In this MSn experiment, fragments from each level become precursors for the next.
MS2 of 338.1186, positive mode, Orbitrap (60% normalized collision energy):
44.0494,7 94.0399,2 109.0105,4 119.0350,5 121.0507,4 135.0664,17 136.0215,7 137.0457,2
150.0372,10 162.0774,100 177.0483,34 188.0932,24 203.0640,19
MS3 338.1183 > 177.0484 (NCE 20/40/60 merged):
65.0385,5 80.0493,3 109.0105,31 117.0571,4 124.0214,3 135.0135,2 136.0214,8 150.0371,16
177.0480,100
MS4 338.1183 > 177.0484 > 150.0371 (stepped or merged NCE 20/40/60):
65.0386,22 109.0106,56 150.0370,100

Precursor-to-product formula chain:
C16H16N7S+ -(C7H7N5)-> C9H9N2S+ -(CHN)-> C8H8NS+
ADDUCT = [M+H]+
FORMULA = C16H15N7S
SMILES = c1ccc2sc(N3CCN(c4ncnc5nc[nH]c45)CC3)nc2c1
